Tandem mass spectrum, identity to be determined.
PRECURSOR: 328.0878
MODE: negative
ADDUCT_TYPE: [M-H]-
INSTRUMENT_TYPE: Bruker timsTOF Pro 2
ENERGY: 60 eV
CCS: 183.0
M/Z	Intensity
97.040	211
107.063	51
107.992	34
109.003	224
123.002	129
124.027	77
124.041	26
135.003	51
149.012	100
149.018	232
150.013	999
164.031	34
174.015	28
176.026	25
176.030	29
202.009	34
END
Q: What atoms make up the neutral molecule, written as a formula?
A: C15H15N5O2S
Q: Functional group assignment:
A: amide, aniline nitrogen, pyrrolidine, thiophene, pyrimidine
Q: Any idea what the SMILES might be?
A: Cc1nocc1NC(=O)C1CCCN1c1ncnc2sccc12
